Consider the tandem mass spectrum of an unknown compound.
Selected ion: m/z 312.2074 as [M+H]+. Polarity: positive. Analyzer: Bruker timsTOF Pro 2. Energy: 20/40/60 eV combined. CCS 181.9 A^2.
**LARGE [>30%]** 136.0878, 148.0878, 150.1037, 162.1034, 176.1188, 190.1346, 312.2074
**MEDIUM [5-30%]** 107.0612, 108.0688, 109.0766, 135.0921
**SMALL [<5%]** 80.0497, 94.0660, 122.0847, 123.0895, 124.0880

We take [M+H]+, so the intact neutral weighs 312.2074 - 1.0073 = 311.2001 Da.
Elemental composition C19H25N3O (+1.2 ppm, RDBE 9), picked from 16 formulas within 10 ppm.
With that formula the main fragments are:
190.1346 C11H16N3+, loss of C8H10O
162.1034 C9H12N3+, loss of C10H14O
150.1037 C8H12N3+, loss of C11H14O
148.0878 C8H10N3+, loss of C11H16O
136.0878 C7H10N3+, loss of C12H16O
The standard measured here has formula C19H25N3O and structure Cc1cc(C)nc(N2CCC(Oc3c(C)cccc3C)CC2)n1.
